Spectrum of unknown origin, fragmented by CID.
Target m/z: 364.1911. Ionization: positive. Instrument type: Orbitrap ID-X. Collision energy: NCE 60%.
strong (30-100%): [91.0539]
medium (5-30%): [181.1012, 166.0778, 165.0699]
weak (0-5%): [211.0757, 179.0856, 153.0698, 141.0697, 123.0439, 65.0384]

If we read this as [M+H]+, the neutral should be 364.1911 - 1.0073 = 363.1838 Da.
5 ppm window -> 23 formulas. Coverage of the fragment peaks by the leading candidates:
C16H25N7OS -0.8 ppm, 98%
C23H25NO3 +1.0 ppm, 100%
C21H27F2NS +1.6 ppm, 98%
C13H23F2N7O3 +2.1 ppm, 93%
C17H26N5O2P +3.9 ppm, 100%
Equal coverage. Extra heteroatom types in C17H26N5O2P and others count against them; C23H25NO3 stands (+1.0 ppm, RDBE 12).
Fragment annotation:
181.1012 C14H13+, loss of C9H13NO3
179.0856 C14H11+, loss of C9H15NO3
166.0778 C13H10+, loss of C10H16NO3
165.0699 C13H9+, loss of C10H17NO3
91.0539 C7H7+, loss of C16H19NO3; benzyl/tropylium
This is 2-((3,4-Bis(benzyloxy)benzyl)amino)ethan-1-ol (C23H25NO3): OCCNCc1ccc(OCc2ccccc2)c(OCc2ccccc2)c1
